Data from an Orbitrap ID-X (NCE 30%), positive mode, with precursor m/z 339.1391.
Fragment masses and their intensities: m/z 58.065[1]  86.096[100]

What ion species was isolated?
[M+H]+
Based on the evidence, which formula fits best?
C17H18N6S
What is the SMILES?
CCN(CC)Cc1nnc2sc(-c3ccc4ccccc4n3)nn12
